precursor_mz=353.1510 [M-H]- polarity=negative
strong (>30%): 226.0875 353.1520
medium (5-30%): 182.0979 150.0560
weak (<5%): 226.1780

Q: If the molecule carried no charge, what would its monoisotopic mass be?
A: 354.1580
Q: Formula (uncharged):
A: C20H22N2O4
Q: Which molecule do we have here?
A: 2-(4-{2-[methyl(phenyl)amino]benzoyl}morpholin-2-yl)acetic acid
Q: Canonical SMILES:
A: CN(c1ccccc1)c1ccccc1C(=O)N1CCOC(CC(=O)O)C1
Q: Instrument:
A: Bruker timsTOF Pro 2
Q: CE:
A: 20 eV
Q: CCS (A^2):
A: 185.2
